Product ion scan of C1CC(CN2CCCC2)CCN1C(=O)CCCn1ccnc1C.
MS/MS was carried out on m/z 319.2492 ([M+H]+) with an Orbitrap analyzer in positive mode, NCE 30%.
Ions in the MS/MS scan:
96.081|0.056(C6H10N+)  98.096|0.041(C6H12N+)  152.143|0.088(C10H18N+)  166.123|0.067(C10H16NO+)  167.154|0.021(C10H19N2+)  168.138|0.033(C10H18NO+)  237.196|1.000(C14H25N2O+)
